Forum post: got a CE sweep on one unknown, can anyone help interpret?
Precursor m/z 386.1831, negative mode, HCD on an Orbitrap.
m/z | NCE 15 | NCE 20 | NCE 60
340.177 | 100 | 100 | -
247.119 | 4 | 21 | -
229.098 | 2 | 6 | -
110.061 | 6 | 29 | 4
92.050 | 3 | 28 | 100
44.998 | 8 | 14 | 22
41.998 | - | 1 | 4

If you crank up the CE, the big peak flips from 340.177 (C18H22N5O2-) to 92.050 (C6H6N-).
{"adduct": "[M+HCOO]-", "fragments": "340.177 C18H22N5O2-, 247.119 C12H15N4O2-, 110.061 C6H8NO-, 92.050 C6H6N-", "formula": "C18H23N5O2", "smiles": "CN(C(=O)C1CCCN(C(=O)Nc2ccccc2)C1)c1cnn(C)c1"}
